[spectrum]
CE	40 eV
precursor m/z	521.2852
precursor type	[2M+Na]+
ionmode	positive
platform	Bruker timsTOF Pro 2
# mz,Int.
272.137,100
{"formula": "C13H19N3O2", "fragments": "272.137 C13H19N3NaO2+"}
